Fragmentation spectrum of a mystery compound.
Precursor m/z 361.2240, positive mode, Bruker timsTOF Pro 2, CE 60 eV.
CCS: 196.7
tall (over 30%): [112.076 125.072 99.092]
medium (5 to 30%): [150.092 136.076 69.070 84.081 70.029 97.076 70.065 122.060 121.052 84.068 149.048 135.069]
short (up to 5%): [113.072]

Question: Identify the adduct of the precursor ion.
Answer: [M+H]+
Question: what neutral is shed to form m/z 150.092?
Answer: C10H17N3O2
Question: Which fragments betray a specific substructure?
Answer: 84.081 = tetrahydropyridinium (piperidine type)
Question: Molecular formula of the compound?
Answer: C19H28N4O3
Question: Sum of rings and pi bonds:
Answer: 8
Question: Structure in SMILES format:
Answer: COc1ccc(NC(=O)CN2CCN(C(=O)N3CCCCC3)CC2)cc1
